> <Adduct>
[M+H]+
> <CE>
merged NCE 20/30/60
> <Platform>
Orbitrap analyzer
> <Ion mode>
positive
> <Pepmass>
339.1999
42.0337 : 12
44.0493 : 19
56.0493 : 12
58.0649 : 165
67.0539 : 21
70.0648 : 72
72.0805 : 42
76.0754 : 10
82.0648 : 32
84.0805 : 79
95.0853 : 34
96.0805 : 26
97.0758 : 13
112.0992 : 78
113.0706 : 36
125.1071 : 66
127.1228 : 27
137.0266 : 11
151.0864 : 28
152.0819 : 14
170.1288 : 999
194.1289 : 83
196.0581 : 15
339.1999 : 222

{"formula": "C14H25F3N4O2", "precursor_ion": "C14H26F3N4O2+", "fragments": "194.1289 C10H16N3O+, 170.1288 C8H16N3O+, 125.1071 C7H13N2+, 112.0992 C6H12N2+, 84.0805 C5H10N+, 72.0805 C4H10N+, 70.0648 C4H8N+, 58.0649 C3H8N+", "smiles": "C1CN(C)CC(CNC(=O)N2CCC(O)(C(F)(F)F)CC2)N1C", "name": "N-[(1,4-dimethylpiperazin-2-yl)methyl]-4-hydroxy-4-(trifluoromethyl)piperidine-1-carboxamide"}
